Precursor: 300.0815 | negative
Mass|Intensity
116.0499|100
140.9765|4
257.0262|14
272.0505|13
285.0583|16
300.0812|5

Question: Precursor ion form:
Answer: [M-H]-
Question: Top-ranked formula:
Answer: C15H15N3O2S
Question: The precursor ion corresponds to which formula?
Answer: C15H14N3O2S-
Question: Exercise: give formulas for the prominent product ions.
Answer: 285.0583 C14H11N3O2S-, 272.0505 C13H10N3O2S-, 257.0262 C12H7N3O2S-, 140.9765 C4HN2O2S-, 116.0499 C8H6N-
Question: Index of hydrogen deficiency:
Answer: 10
Question: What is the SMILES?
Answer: COc1cnc(NC(=O)N2C3CCC2c2ccccc23)s1
Question: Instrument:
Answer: Bruker timsTOF Pro 2
Question: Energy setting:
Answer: 20 eV
Question: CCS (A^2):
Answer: 250.7
